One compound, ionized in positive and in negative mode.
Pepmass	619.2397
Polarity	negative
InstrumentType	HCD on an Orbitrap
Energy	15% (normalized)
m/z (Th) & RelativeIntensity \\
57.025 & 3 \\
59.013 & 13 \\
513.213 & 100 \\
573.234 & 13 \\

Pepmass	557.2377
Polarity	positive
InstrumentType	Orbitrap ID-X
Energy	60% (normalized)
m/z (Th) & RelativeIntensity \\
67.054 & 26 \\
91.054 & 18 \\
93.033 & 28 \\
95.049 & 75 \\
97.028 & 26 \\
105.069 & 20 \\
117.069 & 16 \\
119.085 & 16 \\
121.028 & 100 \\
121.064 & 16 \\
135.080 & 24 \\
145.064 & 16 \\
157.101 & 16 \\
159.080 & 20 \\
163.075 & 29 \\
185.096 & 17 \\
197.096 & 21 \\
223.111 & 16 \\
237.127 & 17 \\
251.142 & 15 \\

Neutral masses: 574.2415 from 619.2397 as [M+HCOO]-, 574.2410 from 557.2377 as [M+H-H2O]+.
Formula: C30H38O11
Fragments: from the [M+H-H2O]+ precursor, 163.075 C10H11O2+; 121.028 C7H5O2+; 97.028 C5H5O2+; 95.049 C6H7O+; 93.033 C6H5O+
Name: Isochuanliansu
Smiles: CC(=O)OC1CC(O)C23COC(O)C1(C)C2CC(O)C1(C)C2C(=O)CC(c4ccoc4)C2(C)C(OC(C)=O)C(=O)C13
Main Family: Meliaceae
